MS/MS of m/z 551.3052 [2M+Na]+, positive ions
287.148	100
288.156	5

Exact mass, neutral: 264.1586. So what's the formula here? C13H20N4O2. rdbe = 6. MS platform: Bruker timsTOF Pro 2. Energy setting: 20/40/60 eV combined. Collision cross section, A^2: 221.4.
